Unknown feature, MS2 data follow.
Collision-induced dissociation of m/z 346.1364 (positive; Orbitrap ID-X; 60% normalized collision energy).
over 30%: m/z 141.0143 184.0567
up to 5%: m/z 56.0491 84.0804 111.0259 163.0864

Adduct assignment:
[M+H]+
Identify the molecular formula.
C18H17F2N3O2
Can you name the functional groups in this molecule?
amide; benzene ring; furan; pyrazole; aryl fluoride
In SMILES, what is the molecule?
Cc1nn(CCNC(=O)c2c(F)cccc2F)c(C)c1-c1ccco1
